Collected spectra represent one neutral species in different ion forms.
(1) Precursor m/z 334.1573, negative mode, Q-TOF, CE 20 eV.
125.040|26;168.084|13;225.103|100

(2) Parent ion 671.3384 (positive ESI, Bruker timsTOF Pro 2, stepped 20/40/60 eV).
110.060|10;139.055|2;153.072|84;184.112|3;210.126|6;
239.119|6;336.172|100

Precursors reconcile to 335.1646 from 334.1573 as [M-H]-; 335.1656 from 671.3384 as [2M+H]+.
Question: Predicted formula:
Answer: C17H22FN3O3
Question: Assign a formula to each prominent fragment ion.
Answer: from the [2M+H]+ precursor, 336.172 C17H23FN3O3+; 239.119 C12H16FN2O2+; 153.072 C9H10FO+; 110.060 C6H8NO+
Question: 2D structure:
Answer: COc1ccc(C(C)NC(=O)N(C)Cc2c(C)noc2C)cc1F
